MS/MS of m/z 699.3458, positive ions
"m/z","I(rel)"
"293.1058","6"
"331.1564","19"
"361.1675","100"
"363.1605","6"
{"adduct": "[2M+Na]+", "neutral_mass": "338.1776", "formula": "C16H26N4O2S", "precursor_ion": "C32H52N8NaO4S2+", "smiles": "CSc1nnc(CCCNC(=O)C2(C)COC2)n1C1CCCC1", "instrument": "Bruker timsTOF Pro 2", "collision_energy": "60 eV", "ccs": "265.5"}
